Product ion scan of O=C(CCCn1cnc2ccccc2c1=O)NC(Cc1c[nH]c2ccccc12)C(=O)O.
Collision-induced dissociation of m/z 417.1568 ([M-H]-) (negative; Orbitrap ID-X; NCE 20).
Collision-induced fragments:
74.0240|3,
145.0395|49,
203.0810|100,
244.1073|15,
271.1067|6,
288.0971|20,
373.1645|2,
417.1544|67
